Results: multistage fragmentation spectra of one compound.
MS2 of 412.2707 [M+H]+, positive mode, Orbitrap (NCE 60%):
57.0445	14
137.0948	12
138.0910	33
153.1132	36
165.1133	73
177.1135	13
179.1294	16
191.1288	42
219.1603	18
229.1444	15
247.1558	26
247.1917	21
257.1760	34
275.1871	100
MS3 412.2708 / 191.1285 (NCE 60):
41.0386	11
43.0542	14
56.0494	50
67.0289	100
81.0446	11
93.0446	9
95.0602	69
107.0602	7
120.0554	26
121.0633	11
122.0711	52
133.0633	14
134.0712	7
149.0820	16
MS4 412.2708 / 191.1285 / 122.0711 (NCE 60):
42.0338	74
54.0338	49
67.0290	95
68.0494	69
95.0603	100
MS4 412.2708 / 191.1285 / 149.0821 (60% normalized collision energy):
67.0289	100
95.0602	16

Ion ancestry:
C23H34N5O2+, minus C13H19NO2 gives C10H15N4+, minus C4H7N gives C6H8N3+
C23H34N5O2+, minus C13H19NO2 gives C10H15N4+, minus C3H6 gives C7H9N4+
FORMULA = C23H33N5O2
SMILES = CCCNc1cc(N2CCC(CCC(=O)Nc3ccc(OCC)cc3)CC2)ncn1
